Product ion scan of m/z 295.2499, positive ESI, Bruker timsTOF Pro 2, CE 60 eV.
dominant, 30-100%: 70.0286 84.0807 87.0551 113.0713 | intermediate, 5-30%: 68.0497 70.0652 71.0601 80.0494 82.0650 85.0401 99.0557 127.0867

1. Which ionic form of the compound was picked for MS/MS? [M+H]+
2. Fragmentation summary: 127.0867 C6H11N2O+; 113.0713 C5H9N2O+; 87.0551 C3H7N2O+; 84.0807 C5H10N+; 70.0286 C3H4NO+
3. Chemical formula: C16H30N4O
4. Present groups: tertiary amine, urea, piperazine
5. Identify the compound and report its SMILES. CC(C)N(CCNC(=O)N1CCN(C2CC2)CC1)C1CC1
